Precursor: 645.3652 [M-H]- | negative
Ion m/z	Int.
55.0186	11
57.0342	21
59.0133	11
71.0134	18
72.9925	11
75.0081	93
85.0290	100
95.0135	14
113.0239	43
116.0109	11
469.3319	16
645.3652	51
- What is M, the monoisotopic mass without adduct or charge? 646.3717
- Which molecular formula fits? C36H54O10
- What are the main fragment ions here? 469.3319 C30H45O4-, 113.0239 C5H5O3-, 95.0135 C5H3O2-, 85.0290 C4H5O2-, 75.0081 C2H3O3-, 71.0134 C3H3O2-, 59.0133 C2H3O2-, 57.0342 C3H5O-
- Which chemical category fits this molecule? Lipids and lipid-like molecules / Prenol lipids
- Pathway/superclass/class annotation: Terpenoids > Triterpenoids > Oleanane triterpenoids
- What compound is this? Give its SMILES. C1(O)C(C(=O)O)OC(OC2CCC3(C)C(CCC4(C)C3C(=O)C=C3C5CC(C)(C(=O)O)CCC5(C)CCC34C)C2(C)C)C(O)C1O
- Which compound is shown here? Monoglucuronylglycyrrhetinic acid
- Which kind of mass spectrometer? Orbitrap ID-X, MSn scans merged into one pseudo-MS2
- Collision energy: merged NCE 20/40/60
